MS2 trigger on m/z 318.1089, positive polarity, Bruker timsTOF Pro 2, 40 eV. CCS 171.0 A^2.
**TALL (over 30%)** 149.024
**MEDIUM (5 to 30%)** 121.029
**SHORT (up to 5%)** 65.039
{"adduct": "[M+H]+", "neutral_mass": "317.1012", "candidate_formulas": "C15H15N3O5 (+1.4 ppm), C13H20NO6P (-3.8 ppm), C13H12FN7O2 (-6.4 ppm), C10H21FNO7P (-7.4 ppm); 52 CHNOPSFCl formulas within 10 ppm", "formula": "C15H15N3O5", "fragments": "149.024 C8H5O3+, 121.029 C7H5O2+", "groups": "amide, benzene ring, morpholine", "smiles": "Cc1nnc(C2COCCN2C(=O)c2ccc3c(c2)OCO3)o1"}
